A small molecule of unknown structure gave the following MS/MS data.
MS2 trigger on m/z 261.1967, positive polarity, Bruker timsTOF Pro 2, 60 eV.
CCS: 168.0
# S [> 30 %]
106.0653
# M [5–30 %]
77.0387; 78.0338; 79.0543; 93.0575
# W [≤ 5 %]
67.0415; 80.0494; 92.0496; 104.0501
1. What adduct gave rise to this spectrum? [M+H]+
2. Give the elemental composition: C16H24N2O
3. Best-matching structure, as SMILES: O=C(CCC1CCCCC1)NCCc1cccnc1
